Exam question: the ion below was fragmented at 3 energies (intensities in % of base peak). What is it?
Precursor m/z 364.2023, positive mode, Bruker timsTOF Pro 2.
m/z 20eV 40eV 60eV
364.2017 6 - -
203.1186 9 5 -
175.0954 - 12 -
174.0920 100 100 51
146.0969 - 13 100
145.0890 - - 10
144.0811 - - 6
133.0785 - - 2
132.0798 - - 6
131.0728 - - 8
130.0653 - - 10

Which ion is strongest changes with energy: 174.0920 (C11H12NO+) at the low end, 146.0969 (C10H12N+) at the high end.
Q: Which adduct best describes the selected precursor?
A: [M+H]+
Q: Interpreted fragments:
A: 174.0920 C11H12NO+; 146.0969 C10H12N+; 145.0890 C10H11N+
Q: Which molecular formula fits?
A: C22H25N3O2
Q: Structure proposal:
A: CN1C(=O)CCc2cc(CNc3cccc(N4CCCCC4=O)c3)ccc21
